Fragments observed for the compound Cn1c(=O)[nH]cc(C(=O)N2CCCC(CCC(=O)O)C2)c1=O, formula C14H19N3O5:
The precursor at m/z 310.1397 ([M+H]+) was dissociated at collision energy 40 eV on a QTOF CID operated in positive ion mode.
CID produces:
68.9984:8 95.0865:6[C7H11+] 96.0088:10[C4H2NO2+] 96.0817:87[C6H10N+] 112.1130:4[C7H14N+] 140.1080:100[C8H14NO+] 153.0304:84[C6H5N2O3+] 158.1185:79[C8H16NO2+]
